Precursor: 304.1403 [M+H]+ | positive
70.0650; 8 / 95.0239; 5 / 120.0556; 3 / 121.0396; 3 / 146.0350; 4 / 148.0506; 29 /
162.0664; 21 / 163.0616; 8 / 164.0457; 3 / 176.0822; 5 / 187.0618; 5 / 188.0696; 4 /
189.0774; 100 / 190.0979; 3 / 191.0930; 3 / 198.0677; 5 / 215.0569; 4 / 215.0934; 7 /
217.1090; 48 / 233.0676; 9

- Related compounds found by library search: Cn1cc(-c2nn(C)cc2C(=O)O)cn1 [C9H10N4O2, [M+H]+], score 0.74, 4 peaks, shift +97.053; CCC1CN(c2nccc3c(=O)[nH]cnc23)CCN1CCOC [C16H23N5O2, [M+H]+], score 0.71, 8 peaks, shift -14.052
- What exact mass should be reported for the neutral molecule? 303.1331
- Which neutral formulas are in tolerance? C14H17N5O3 (-0.4 ppm), C9H18ClN9O (+2.4 ppm), C8H23Cl2N7O (-3.6 ppm); 15 CHNOPSFCl formulas within 5 ppm
- Deduce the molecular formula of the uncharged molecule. C14H17N5O3
- To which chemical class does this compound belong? Organoheterocyclic compounds > Diazinanes > Piperazines
- Annotated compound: pipemidic acid
- Suggested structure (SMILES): CCn1cc(C(=O)O)c(=O)c2cnc(N3CCNCC3)nc21
- Instrument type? Orbitrap ID-X
- CE: 60% (normalized)
